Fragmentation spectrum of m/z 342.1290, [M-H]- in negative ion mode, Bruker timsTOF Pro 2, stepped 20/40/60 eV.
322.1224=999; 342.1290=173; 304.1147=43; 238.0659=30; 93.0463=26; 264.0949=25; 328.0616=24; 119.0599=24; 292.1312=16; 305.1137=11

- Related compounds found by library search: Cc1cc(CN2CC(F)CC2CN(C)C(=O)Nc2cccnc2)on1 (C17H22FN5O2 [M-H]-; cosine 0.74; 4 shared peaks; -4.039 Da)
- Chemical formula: C15H22FN3O3S
- Precursor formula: C15H21FN3O3S-
- Which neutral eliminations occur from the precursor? FH (hydrogen fluoride) to 322.1224
- What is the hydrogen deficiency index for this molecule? 6
- Detected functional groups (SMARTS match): alcohol; sulfonamide; pyridine; piperidine
- Identify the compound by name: N-(cyclopropylmethyl)-6-[3-fluoro-3-(hydroxymethyl)piperidin-1-yl]pyridine-3-sulfonamide
- Top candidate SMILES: O=S(=O)(NCC1CC1)c1ccc(N2CCCC(F)(CO)C2)nc1
